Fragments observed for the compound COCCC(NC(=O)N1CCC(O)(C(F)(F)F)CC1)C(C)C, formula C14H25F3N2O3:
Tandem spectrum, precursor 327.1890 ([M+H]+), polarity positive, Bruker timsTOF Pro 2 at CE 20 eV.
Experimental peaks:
mz: 83.085, 115.112, 158.118, 170.079, 196.059, 213.085, 295.164, 327.189
I: 8, 4, 4, 83, 12, 12, 100, 69
label: C6H11+, C7H15O+, C8H16NO2+, C6H11F3NO+, C7H9F3NO2+, C7H12F3N2O2+, C13H22F3N2O2+, C14H26F3N2O3+
